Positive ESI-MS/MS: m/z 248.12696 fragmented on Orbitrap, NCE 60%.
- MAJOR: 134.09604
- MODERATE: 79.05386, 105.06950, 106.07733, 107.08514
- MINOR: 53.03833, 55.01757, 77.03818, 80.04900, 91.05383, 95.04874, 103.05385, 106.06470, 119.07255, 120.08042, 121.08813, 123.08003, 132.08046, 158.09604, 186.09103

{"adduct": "[M+H]+", "formula": "C14H17NO3", "smiles": "Cc1ccc(N2CC(C(=O)O)CCC2=O)cc1C"}
